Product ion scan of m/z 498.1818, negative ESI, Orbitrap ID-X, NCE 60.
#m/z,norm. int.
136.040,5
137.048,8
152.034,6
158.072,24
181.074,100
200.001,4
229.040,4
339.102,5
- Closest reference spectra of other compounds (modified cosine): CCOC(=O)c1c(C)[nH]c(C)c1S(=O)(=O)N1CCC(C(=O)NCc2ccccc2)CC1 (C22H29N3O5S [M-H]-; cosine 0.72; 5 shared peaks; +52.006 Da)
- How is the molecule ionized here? [M-H]-
- Exact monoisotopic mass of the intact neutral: 499.1889
- Empirical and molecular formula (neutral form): C24H29N5O5S
- Which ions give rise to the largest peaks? 339.102 C15H19N2O5S-
- Annotated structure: c1(C(=O)OCC)c(C)[nH]c(C)c1S(=O)(=O)N1CCC(C(=O)N2CCn3c2nc2ccccc23)CC1
